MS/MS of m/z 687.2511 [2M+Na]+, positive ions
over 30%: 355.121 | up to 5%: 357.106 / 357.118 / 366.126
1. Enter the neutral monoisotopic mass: 332.1307
2. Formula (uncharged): C16H20N4O2S
3. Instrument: Bruker timsTOF Pro 2
4. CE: 40 eV
5. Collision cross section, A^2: 247.9
